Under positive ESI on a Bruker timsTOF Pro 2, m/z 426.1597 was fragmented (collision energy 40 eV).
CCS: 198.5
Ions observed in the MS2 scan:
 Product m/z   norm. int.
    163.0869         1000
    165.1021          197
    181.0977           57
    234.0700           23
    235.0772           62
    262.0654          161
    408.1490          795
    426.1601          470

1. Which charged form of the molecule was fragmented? [M+H]+
2. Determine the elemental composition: C21H23N5O3S
3. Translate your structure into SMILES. O=C(Nc1ccc2nc(N3CCOCC3)sc2c1)c1cc(N2CCOCC2)ccn1
4. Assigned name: 4-(morpholin-4-yl)-N-[2-(morpholin-4-yl)-1,3-benzothiazol-6-yl]pyridine-2-carboxamide
